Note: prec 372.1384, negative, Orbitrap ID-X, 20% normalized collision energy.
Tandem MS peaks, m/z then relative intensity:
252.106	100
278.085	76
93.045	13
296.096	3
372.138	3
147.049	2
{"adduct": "[M-H]-", "formula": "C19H23N3O3S", "smiles": "O=C(Nc1cccnc1)Nc1cccc(CS(=O)(=O)C2CCCCC2)c1"}
